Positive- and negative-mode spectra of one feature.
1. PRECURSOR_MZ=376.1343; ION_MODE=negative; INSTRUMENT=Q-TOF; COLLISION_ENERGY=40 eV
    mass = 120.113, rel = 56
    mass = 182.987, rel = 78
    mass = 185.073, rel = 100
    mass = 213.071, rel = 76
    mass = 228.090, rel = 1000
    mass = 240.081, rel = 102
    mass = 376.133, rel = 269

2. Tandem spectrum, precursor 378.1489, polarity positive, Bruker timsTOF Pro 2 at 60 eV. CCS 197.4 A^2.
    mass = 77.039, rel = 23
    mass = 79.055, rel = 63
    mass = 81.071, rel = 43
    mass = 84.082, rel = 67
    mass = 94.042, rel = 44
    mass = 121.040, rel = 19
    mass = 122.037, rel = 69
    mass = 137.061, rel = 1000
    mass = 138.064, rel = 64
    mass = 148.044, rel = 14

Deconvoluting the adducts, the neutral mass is 377.1416 from 376.1343 as [M-H]-, 377.1416 from 378.1489 as [M+H]+.
What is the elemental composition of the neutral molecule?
C18H23N3O4S
What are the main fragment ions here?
from the [M-H]- precursor, 240.081 C10H14N3O2S-, 228.090 C13H12N2O2-, 213.071 C9H13N2O2S-, 185.073 C11H9N2O-, 182.987 C6H3N2O3S-
Tentative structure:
C1CCCCN1S(=O)(=O)c1ccc(NC(=O)c2oc(CC)cc2C)nc1
